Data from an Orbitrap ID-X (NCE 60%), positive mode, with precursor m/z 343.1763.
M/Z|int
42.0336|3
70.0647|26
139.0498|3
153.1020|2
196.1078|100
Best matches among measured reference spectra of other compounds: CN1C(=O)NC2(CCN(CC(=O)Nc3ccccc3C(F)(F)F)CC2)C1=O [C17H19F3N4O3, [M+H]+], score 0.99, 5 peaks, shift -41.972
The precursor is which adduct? [M+H]+
Give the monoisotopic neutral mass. 342.1692
Formulas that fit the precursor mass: C18H22N4O3 (-0.5 ppm), C15H26ClF3N2O (+1.3 ppm), C14H26F3N2O2P (+1.8 ppm), C11H28ClN6O2P (-2.8 ppm), C13H31ClN4S2 (+3.4 ppm); 24 CHNOPSFCl formulas within 5 ppm
Which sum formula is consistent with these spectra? C18H22N4O3
Assign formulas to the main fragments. 196.1078 C9H14N3O2+, 139.0498 C6H7N2O2+, 70.0647 C4H8N+
What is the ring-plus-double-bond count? 10
Structure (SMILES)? CN1C(=O)NC2(CCN(CC(=O)N3CCc4ccccc43)CC2)C1=O
